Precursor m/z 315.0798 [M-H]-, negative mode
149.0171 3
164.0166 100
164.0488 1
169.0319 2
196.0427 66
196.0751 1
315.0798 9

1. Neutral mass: 316.0882
2. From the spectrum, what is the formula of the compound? C16H16N2O3S
3. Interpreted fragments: 196.0427 C9H10NO2S-; 164.0166 C8H6NOS-
4. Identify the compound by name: methyl 2-[(phenylcarbamoyl)amino]-5,6-dihydro-4H-cyclopenta[b]thiophene-3-carboxylate
5. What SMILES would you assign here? COC(=O)c1c(NC(=O)Nc2ccccc2)sc2c1CCC2
6. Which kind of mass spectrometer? Orbitrap ID-X
7. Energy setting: NCE 15
